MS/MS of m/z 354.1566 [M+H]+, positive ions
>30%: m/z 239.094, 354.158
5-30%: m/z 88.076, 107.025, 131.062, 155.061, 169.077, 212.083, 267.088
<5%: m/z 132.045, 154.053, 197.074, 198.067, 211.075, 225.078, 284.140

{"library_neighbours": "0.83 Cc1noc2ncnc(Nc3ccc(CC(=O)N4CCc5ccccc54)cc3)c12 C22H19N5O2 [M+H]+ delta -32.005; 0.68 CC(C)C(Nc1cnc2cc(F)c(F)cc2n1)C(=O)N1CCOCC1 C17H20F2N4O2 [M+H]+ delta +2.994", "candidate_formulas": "C18H19N5O3 (+1.5 ppm), C12H23F4NO6 (+9.0 ppm), C18H24FNO3S (+9.1 ppm); 53 CHNOPSFCl formulas within 10 ppm", "formula": "C18H19N5O3", "precursor_ion": "C18H20N5O3+", "fragments": "267.088 C14H11N4O2+, 239.094 C13H11N4O+, 169.077 C11H9N2+", "smiles": "Cc1noc2ncnc(Nc3ccc(CC(=O)N4CCOCC4)cc3)c12", "instrument": "Bruker timsTOF Pro 2", "collision_energy": "20/40/60 eV combined", "ccs": "192.3"}
